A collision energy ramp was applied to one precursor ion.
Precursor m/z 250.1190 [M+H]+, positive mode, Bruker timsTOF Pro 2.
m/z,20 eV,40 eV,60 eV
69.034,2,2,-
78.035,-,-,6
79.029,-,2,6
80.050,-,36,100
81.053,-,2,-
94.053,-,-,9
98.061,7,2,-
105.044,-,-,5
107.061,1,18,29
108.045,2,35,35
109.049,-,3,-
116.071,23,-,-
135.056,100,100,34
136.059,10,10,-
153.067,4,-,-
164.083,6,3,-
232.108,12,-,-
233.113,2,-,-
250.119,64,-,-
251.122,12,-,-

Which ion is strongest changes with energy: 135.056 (C7H7N2O+) at the low end, 80.050 (C5H6N+) at the high end.
1. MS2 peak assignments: 232.108 C12H14N3O2+; 135.056 C7H7N2O+; 116.071 C5H10NO2+; 108.045 C6H6NO+; 107.061 C6H7N2+; 80.050 C5H6N+
2. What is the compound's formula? C12H15N3O3
3. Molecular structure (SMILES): CCc1ncncc1C(=O)NCC1(C(=O)O)CC1
